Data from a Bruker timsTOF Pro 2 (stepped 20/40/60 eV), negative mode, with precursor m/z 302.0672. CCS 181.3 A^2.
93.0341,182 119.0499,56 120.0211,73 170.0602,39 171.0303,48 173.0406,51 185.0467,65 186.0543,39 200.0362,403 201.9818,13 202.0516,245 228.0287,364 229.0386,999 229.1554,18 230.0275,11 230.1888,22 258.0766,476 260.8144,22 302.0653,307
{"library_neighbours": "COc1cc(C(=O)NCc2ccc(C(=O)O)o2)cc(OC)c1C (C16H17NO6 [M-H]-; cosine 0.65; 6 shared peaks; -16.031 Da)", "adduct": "[M-H]-", "neutral_mass": "303.0743", "candidate_formulas": "C15H13NO6 (+0.6 ppm), C8H10F5N5O2 (-3.3 ppm), C13H18FNO2S2 (-6.0 ppm), C8H18FN3O4S2 (+7.3 ppm); 49 CHNOPSFCl formulas within 10 ppm", "formula": "C15H13NO6", "fragments": "258.0766 C14H12NO4-, 229.0386 C12H7NO4-, 228.0287 C12H6NO4-", "neutral_losses": "CO2 (carbon dioxide) to 258.0766", "smiles": "c1(CNC(=O)c2ccc3c(c2)OCO3)cc(C(=O)O)c(C)o1"}
